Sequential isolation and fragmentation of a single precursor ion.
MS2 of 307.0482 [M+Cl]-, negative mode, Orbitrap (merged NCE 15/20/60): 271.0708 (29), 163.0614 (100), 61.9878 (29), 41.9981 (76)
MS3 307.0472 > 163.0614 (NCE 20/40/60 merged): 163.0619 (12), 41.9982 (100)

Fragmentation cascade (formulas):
C9H13Cl2N6O2- -(C2H6Cl2N2O)-> C7H7N4O-
Molecular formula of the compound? C9H13ClN6O2
Compound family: Organoheterocyclic compounds > Diazines > Pyrimidines and pyrimidine derivatives
Which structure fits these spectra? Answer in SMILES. Cc1ncc(CNC(=O)N(CCCl)N=O)c(N)n1
Any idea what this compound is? Nimustine
